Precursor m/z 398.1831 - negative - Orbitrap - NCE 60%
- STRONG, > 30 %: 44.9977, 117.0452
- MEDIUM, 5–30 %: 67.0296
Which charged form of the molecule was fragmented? [M+HCOO]-
Formulas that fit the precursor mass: C19H23N5O2 (-0.8 ppm), C10H25FN9O2P (-1.1 ppm), C16H29F2NO3S (+3.6 ppm); 17 CHNOPSFCl formulas within 5 ppm
From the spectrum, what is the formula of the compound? C19H23N5O2
Fragment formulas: 117.0452 C7H5N2-; 67.0296 C3H3N2-
Top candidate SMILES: c1ccn(CC2CC(O)C(NC(=O)CCn3ccc4cccnc43)C2)n1
